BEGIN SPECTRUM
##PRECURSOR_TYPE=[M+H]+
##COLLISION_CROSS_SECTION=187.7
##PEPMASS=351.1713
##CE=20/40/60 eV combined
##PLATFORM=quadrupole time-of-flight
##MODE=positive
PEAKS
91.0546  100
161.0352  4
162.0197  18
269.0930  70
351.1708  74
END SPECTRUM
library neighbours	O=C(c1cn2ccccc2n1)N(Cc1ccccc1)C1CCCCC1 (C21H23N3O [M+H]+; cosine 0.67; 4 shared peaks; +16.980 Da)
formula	C21H22N2O3
precursor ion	C21H23N2O3+
diagnostic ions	91.0546 = benzyl/tropylium
groups	amide, benzene ring
smiles	O=c1[nH]c2cc(C(=O)N(Cc3ccccc3)C3CCCCC3)ccc2o1
name	N-benzyl-N-cyclohexyl-2-oxo-2,3-dihydro-1,3-benzoxazole-5-carboxamide
